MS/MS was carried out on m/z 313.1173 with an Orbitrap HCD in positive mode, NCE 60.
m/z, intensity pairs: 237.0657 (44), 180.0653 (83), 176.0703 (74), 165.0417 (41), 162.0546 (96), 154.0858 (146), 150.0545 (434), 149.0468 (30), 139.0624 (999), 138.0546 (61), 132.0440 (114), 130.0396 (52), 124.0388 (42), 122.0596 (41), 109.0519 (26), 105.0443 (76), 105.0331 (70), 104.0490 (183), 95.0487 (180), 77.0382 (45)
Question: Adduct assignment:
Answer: [M+H]+
Question: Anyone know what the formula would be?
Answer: C17H16N2O4
Question: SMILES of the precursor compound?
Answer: COc1ccc(OC)c(NC(=O)Cc2noc3ccccc23)c1
